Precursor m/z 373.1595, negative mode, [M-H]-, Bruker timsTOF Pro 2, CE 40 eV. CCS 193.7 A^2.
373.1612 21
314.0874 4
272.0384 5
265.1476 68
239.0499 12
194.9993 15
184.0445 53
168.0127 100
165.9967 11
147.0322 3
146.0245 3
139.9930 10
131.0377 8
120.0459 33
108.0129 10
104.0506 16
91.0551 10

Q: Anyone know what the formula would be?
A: C20H26N2O3S
Q: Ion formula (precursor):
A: C20H25N2O3S-
Q: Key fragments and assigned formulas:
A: 265.1476 C18H19NO-; 184.0445 C8H10NO2S-; 168.0127 C7H6NO2S-
Q: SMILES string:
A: CC(C)Cc1ccccc1C(=O)NCc1ccc(S(=O)(=O)N(C)C)cc1
